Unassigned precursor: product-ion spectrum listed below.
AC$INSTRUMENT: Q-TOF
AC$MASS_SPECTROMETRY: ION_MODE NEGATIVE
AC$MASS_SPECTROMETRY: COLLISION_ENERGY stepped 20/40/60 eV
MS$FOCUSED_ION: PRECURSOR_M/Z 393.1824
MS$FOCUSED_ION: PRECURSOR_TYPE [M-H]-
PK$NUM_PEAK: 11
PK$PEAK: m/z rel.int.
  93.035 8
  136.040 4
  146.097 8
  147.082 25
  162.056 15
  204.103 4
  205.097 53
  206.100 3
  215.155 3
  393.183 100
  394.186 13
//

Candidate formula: C23H26N2O4. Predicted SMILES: O=C(COc1ccc2c(c1)CCCC2)N1CCN(C(=O)c2ccccc2O)CC1. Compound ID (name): 1-[4-(2-hydroxybenzoyl)piperazin-1-yl]-2-(5,6,7,8-tetrahydronaphthalen-2-yloxy)ethan-1-one.
